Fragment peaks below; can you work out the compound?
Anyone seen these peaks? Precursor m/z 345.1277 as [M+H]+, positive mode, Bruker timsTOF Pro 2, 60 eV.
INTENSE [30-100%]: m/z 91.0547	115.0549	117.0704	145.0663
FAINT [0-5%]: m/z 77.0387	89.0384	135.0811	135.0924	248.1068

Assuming [M+H]+, subtracting the adduct gives 345.1277 - 1.0073 = 344.1204 Da for the neutral.
Elemental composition C18H20N2O3S (+2.8 ppm, RDBE 10), picked from 82 formulas within 10 ppm.
Main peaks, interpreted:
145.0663 C10H9O+, loss of C8H12N2O2S
117.0704 C9H9+, loss of C9H12N2O3S
115.0549 C9H7+, loss of C9H14N2O3S
91.0547 C7H7+, loss of C11H14N2O3S; benzyl/tropylium
The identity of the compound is CNS(=O)(=O)c1ccc(NC(=O)c2ccc3c(c2)CCC3)cc1C, formula C18H20N2O3S.
